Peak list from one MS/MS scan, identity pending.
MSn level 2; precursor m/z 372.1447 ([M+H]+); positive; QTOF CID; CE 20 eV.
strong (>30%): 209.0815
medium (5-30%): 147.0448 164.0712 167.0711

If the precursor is [M+H]+, then M = 372.1447 - 1.0073 = 371.1374 Da.
Of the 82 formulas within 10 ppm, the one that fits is C20H21NO6 (+1.4 ppm, RDBE 11).
Subformula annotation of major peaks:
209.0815 C11H13O4+, loss of C9H9NO2
167.0711 C9H11O3+, loss of C11H11NO3
164.0712 C9H10NO2+, loss of C11H12O4
147.0448 C9H7O2+, loss of C11H15NO4
The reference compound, c1cc(C(=O)NC(CC(=O)O)c2ccc(OC)c(OC)c2)cc2c1OCC2, has the formula C20H21NO6.
